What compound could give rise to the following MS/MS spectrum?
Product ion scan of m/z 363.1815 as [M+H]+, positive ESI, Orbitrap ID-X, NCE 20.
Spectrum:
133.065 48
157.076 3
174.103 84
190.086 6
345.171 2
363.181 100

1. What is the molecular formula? C21H22N4O2
2. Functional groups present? amide, benzene ring, imidazole
3. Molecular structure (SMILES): Cc1cc(C)cc(C(=O)NCC(=O)NCc2ccccc2-n2ccnc2)c1
